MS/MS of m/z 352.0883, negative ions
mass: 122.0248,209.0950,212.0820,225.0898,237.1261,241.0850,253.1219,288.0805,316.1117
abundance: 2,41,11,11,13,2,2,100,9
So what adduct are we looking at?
[M+Cl]-
Neutral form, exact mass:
317.1198
Anyone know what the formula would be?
C16H19N3O2S
Connectivity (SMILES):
Cc1nc(Nc2ccc(S(C)(=O)=O)cc2)cc(C2CCC2)n1
Instrument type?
Orbitrap ID-X
Energy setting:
NCE 60%
